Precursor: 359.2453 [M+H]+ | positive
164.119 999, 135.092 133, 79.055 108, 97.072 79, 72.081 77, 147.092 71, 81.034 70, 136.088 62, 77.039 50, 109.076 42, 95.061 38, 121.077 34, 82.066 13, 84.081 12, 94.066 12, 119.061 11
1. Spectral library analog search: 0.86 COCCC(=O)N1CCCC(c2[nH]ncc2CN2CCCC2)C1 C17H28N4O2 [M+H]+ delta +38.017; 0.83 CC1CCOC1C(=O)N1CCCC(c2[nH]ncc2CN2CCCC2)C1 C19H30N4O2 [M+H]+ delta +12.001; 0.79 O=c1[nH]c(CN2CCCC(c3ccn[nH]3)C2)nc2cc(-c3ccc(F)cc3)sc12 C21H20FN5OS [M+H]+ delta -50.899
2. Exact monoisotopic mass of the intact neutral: 358.2369
3. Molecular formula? C20H30N4O2
4. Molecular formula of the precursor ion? C20H31N4O2+
5. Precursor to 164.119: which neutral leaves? C11H17NO2
6. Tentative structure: O=C(C1CC2CCC1O2)N1CCCC(c2[nH]ncc2CN2CCCC2)C1
7. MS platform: Bruker timsTOF Pro 2
8. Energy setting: 60 eV
9. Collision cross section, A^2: 179.4
